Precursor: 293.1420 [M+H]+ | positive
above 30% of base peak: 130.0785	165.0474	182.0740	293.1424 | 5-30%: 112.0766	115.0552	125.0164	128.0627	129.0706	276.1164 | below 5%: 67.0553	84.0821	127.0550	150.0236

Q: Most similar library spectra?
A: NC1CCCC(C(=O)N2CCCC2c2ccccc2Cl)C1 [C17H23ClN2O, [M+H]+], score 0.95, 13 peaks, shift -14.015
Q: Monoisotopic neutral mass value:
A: 292.1342
Q: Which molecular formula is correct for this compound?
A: C16H21ClN2O
Q: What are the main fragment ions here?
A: 182.0740 C10H13ClN+; 165.0474 C10H10Cl+; 130.0785 C10H10+; 129.0706 C10H9+; 112.0766 C6H10NO+
Q: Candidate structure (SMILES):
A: C1C(N)CCC1C(=O)N1CCCC1c1ccccc1Cl
Q: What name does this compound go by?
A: 3-[2-(2-chlorophenyl)pyrrolidine-1-carbonyl]cyclopentan-1-amine
Q: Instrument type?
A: Bruker timsTOF Pro 2
Q: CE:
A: stepped 20/40/60 eV
Q: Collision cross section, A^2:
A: 167.9
